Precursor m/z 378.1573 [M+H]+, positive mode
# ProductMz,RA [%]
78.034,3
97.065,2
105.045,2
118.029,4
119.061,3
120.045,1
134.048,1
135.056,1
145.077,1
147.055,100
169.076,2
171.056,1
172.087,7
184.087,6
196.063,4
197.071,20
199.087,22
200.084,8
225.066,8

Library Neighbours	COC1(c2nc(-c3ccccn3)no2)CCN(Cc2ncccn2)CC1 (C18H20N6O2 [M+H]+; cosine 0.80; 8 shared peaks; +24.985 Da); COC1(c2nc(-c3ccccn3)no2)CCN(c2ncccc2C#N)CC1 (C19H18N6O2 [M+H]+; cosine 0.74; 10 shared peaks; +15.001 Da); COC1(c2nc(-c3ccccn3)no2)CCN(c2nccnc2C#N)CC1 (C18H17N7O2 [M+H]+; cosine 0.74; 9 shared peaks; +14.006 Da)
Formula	C20H19N5O3
Smiles	COC1(c2nc(-c3ccccn3)no2)CCN(c2nccc3occc23)CC1
Instrument	Bruker timsTOF Pro 2
Collision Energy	40 eV
Ccs	182.1
